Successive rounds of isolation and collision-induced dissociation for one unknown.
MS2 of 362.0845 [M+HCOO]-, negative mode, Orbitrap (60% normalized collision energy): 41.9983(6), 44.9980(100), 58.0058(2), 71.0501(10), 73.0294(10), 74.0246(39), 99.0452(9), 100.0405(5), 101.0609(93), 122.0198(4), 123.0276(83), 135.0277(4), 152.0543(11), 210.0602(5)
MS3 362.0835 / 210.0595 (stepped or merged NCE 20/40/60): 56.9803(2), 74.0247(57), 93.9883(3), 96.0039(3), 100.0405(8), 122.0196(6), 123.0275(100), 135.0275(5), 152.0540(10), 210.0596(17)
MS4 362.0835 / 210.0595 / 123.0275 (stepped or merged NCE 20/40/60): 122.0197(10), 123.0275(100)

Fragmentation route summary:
C15H21ClNO5S-, minus C5H9ClO3 gives C10H12NO2S-, minus C3H5NO2 gives C7H7S-
FORMULA: C14H20ClNO3S
SMILES: C(CCNC(=O)C(O)C1(O)CCC1)Cc1ccc(Cl)s1
